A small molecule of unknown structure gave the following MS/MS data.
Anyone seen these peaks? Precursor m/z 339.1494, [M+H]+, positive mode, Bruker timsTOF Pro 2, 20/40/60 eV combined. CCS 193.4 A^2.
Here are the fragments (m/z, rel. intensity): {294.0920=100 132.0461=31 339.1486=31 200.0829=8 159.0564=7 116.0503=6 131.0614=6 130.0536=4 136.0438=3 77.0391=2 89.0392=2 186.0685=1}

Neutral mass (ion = [M+H]+): 339.1494 - 1.0073 = 338.1421 Da.
10 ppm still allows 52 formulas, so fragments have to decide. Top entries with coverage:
C15H20ClFN6 -0.2 ppm, 100%
C10H17F3N8O2 -1.6 ppm, 100%
C15H22N4O3S +2.5 ppm, 100%
C20H19FN2O2 -2.8 ppm, 100%
Fragments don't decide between C15H22N4O3S and C15H20ClFN6 here. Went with C15H22N4O3S (+2.5 ppm, RDBE 7).
Assigned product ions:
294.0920 C13H16N3O3S+, loss of dimethylamine or ethylamine (C2H7N)
200.0829 C11H10N3O+, loss of C4H13NO2S
159.0564 C9H7N2O+, loss of C6H16N2O2S
131.0614 C8H7N2+, loss of C7H16N2O3S
130.0536 C8H6N2+, loss of C7H17N2O3S
116.0503 C8H6N+, loss of C7H17N3O3S
Possible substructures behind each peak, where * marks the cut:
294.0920 *Cc1ccc(-c2noc(C(C)NS(=O)(=O)CC)n2)cc1
200.0829 *c1nc(-c2ccc(CN(C)C)cc2)no1
159.0564 *Cc1ccc(-c2noc(*)n2)cc1
The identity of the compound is CCS(=O)(=O)NC(C)c1nc(-c2ccc(CN(C)C)cc2)no1, formula C15H22N4O3S.
